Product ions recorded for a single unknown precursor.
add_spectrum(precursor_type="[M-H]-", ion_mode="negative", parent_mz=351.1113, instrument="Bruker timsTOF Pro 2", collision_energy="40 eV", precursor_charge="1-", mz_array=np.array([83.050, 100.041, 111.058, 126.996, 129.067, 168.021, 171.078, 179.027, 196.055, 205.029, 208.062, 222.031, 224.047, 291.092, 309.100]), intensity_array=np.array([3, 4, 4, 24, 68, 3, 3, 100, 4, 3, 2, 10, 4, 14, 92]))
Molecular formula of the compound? C17H21ClN2O4. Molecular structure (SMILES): CC(=O)N1CC(O)CC1C(=O)NC1CCCOc2c(Cl)cccc21.
